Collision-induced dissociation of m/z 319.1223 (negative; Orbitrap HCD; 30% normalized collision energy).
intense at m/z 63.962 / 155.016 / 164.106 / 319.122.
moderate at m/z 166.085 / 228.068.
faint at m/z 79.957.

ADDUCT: [M-H]-
FRAGMENTS: 164.106 C8H12N4-; 155.016 C7H7O2S-; 63.962 O2S-
FORMULA: C15H20N4O2S
GROUPS: sulfonamide, benzene ring, pyrimidine
SMILES: Cc1nc(N(C)C)nc(C)c1NS(=O)(=O)Cc1ccccc1
